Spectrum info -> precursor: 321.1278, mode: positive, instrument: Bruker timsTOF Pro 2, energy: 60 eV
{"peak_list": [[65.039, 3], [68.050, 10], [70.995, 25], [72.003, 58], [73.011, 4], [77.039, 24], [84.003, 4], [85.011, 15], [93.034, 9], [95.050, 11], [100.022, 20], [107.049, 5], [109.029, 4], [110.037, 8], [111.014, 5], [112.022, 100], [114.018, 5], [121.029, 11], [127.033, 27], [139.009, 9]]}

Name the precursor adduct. [M+H]+. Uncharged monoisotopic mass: 320.1195. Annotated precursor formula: C16H21N2O3S+. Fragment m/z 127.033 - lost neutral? C11H14O3. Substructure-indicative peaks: 77.039 = phenyl. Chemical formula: C16H20N2O3S. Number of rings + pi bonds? 8. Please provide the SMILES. CCCOc1ccccc1OCC(=O)NCc1nc(C)cs1.
